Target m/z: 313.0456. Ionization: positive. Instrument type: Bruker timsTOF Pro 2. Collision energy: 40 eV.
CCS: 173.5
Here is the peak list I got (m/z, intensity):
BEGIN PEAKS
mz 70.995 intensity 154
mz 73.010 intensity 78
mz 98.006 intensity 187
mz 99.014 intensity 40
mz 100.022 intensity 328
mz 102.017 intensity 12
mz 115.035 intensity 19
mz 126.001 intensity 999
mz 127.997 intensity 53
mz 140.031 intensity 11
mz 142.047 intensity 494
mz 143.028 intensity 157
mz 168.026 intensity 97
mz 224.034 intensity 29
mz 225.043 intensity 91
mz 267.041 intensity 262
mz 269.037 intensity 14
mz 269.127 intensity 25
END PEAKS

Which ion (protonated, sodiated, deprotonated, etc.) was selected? [M+H]+. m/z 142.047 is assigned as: C7H6F2N+. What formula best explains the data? C13H10F2N2O3S. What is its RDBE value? 9. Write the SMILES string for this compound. Cc1ncsc1C(=O)NC(C(=O)O)c1ccc(F)c(F)c1. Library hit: 2-(3,4-difluorophenyl)-2-[(4-methyl-1,3-thiazol-5-yl)formamido]acetic acid.
